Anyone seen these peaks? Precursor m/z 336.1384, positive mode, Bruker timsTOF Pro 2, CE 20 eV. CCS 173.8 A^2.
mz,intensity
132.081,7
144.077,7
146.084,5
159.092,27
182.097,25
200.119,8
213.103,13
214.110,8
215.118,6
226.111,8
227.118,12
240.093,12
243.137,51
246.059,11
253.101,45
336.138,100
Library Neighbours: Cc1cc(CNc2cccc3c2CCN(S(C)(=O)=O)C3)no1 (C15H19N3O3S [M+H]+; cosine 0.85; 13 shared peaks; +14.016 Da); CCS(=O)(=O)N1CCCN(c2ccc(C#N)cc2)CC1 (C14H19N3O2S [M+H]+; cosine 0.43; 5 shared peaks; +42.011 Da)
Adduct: [M+H]+
Candidate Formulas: C10H20F3N3O6 (+2.1 ppm), C16H21N3O3S (+2.3 ppm), C19H17F4N (+4.2 ppm), C9H15F6N7 (+5.4 ppm), C13H25N3O3S2 (-7.8 ppm); 60 CHNOPSFCl formulas within 10 ppm
Formula: C16H21N3O3S
Precursor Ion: C16H22N3O3S+
Fragments: 253.101 C12H17N2O2S+; 213.103 C13H13N2O+; 159.092 C10H11N2+
Smiles: CCS(=O)(=O)N1CCc2c(cccc2NCc2cc(C)on2)C1
